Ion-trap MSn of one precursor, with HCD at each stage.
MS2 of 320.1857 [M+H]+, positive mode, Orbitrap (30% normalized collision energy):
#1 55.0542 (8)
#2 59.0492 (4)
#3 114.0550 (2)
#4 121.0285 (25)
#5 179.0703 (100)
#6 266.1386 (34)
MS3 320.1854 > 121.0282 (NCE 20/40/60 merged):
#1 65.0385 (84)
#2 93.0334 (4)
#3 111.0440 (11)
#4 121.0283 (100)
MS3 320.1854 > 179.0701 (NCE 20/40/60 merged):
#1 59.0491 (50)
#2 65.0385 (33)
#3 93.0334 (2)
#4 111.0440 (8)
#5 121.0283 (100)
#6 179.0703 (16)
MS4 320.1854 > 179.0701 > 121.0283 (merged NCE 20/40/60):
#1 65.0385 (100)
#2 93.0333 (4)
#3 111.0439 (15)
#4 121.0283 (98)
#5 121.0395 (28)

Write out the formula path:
C18H26NO4+ -(C11H21NO2)-> C7H5O2+
C18H26NO4+ -(C8H15NO)-> C10H11O3+ -(C3H6O)-> C7H5O2+
Question: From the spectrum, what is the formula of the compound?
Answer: C18H25NO4
Question: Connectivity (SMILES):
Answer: COCCOc1ccc(C(=O)N2CCC(OCC3CC3)C2)cc1
